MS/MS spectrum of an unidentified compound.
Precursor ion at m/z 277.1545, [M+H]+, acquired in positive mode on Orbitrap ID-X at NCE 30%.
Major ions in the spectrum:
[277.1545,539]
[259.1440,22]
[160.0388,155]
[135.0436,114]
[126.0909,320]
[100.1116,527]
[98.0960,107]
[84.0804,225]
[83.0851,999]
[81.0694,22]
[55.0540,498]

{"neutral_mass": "276.1474", "formula": "C15H20N2O3", "rdbe": "7", "smiles": "CC1(C)CCCN1C(=O)NCc1cccc(C(=O)O)c1"}
